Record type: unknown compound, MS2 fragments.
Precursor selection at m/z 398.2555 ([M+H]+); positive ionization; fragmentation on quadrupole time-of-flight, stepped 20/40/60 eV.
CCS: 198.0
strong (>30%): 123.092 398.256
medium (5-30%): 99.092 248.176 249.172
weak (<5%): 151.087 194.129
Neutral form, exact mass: 397.2478
Proposed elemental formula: C22H31N5O2
Calc. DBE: 10
Structure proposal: Cc1cccc(NC(=O)CN2CCN(C(=O)Cc3c(C)nn(C)c3C)CC2)c1C
